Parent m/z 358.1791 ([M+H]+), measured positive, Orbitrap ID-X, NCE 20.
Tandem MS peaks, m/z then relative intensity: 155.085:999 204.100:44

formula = C22H22F3N
rdbe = 11
groups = secondary amine; benzene ring; trifluoromethyl
smiles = CC(NCCCc1cccc(C(F)(F)F)c1)c1cccc2ccccc12
name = Cinacalcet
